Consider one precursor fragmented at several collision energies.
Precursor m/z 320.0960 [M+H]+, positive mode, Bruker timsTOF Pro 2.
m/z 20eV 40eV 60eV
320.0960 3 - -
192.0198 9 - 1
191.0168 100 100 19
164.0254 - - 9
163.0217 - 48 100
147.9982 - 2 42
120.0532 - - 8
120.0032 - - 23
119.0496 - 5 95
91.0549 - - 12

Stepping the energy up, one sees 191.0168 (C10H7O2S+) lose its lead to 163.0217 (C9H7OS+).
Fragments: 191.0168 C10H7O2S+, 163.0217 C9H7OS+, 147.9982 C8H4OS+, 120.0032 C7H4S+
Formula: C16H17NO4S
Smiles: COc1ccc2cc(C(=O)NC(CC3CC3)C(=O)O)sc2c1
